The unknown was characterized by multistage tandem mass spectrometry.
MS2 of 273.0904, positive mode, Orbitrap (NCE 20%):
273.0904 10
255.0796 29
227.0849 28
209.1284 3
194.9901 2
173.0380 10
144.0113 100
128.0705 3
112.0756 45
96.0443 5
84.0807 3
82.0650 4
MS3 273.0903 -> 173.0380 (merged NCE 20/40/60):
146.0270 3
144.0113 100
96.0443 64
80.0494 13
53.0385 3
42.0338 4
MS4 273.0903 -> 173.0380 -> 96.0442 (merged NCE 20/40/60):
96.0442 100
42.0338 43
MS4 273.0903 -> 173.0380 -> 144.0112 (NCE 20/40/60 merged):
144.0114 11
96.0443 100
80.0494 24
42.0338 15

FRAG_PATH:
C11H17N2O4S+ -(C5H8O2)-> C6H9N2O2S+ -(CH3NOS)-> C5H6NO+
C11H17N2O4S+ -(C5H8O2)-> C6H9N2O2S+ -(CH3N)-> C5H6NO2S+
Question: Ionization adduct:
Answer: [M+H]+
Question: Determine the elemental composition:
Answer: C11H16N2O4S
Question: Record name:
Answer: 1-[(1-methyl-1H-pyrrol-3-yl)sulfonyl]piperidine-4-carboxylic acid
Question: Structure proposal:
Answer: Cn1ccc(S(=O)(=O)N2CCC(C(=O)O)CC2)c1
